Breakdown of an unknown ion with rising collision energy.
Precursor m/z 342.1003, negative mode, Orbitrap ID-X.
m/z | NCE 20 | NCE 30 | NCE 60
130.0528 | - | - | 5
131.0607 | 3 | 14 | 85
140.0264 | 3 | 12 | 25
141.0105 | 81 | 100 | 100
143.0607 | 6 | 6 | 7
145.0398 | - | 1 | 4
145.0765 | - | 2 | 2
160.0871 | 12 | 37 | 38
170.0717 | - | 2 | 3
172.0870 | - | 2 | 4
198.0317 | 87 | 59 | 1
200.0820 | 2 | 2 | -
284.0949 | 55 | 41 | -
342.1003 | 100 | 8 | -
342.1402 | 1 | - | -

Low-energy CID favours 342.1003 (C18H17ClN3O2-), whereas high-energy CID favours 141.0105 (C7H6ClO-).
Q: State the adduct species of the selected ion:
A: [M-H]-
Q: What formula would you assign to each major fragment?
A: 284.0949 C16H15ClN3-, 160.0871 C9H10N3-, 141.0105 C7H6ClO-, 140.0264 C7H7ClN-, 131.0607 C8H7N2-
Q: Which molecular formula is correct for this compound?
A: C18H18ClN3O2
Q: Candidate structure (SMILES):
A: Cc1cc(Cl)ccc1OCC(=O)NCCc1nc2ccccc2[nH]1
